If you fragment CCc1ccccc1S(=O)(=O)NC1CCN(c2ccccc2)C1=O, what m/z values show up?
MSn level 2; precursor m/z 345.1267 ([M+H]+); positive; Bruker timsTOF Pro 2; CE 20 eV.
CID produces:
105.0707 18 C8H9+
106.0672 9
135.0271 46
153.0375 27 C8H9OS+
160.0758 3 C10H10NO+
169.0325 10 C8H9O2S+
174.0793 2 C10H10N2O+
175.0873 32 C10H11N2O+
239.0491 6
274.0910 14
327.1169 4 C18H19N2O2S+
345.1271 100 C18H21N2O3S+
